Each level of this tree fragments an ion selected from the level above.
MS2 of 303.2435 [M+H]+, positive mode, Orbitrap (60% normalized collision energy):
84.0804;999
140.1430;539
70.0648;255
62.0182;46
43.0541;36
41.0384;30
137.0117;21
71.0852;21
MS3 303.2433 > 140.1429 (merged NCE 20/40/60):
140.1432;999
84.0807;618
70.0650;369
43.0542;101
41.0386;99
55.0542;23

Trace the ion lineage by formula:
C19H31N2O+ -(C10H13NO)-> C9H18N+
formula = C19H30N2O
smiles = c1(C)cc(C)c(NC(=O)C2CCCN2CCC(C)C)c(C)c1
